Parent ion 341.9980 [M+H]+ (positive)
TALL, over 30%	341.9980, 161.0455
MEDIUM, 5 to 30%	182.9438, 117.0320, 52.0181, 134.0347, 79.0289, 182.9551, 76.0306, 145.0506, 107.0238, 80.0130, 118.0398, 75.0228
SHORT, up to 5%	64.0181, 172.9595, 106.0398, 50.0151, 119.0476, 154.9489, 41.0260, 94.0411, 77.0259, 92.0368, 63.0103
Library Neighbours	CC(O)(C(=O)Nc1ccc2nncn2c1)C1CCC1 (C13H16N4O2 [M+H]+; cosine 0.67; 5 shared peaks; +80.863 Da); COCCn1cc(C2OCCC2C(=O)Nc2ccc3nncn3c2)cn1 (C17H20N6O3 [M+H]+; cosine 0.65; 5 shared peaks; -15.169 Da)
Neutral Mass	340.9912
Formula	C14H8BrN5O
Fragments	118.0398 C6H4N3+; 117.0320 C6H3N3+; 76.0306 C6H4+; 75.0228 C6H3+
Groups	benzene ring; pyridine; aryl bromide
Smiles	Brc1ccc(-c2nc(-c3ccc4nncn4c3)no2)cc1
Name	5-(4-BROMOPHENYL)-3-{[1,2,4]TRIAZOLO[4,3-A]PYRIDIN-6-YL}-1,2,4-OXADIAZOLE
Instrument	Orbitrap ID-X, MSn scans merged into one pseudo-MS2
Collision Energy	stepped or merged NCE 20/40/60
